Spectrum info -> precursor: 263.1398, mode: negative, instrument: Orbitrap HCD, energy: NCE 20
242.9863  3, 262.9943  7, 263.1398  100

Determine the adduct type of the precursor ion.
[M-H]-
Exact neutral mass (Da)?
264.1474
Molecular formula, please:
C14H20N2O3
